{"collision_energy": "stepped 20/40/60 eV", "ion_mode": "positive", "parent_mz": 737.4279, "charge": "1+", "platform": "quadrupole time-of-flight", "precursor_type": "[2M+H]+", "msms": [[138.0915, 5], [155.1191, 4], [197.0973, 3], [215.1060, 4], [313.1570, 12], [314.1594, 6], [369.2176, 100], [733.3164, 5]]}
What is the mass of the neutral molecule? 368.2100. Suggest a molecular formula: C22H28N2O3. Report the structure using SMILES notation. Cc1noc(C)c1C(C)CNC(=O)C1CC12CC(C)(C)Oc1ccccc12.
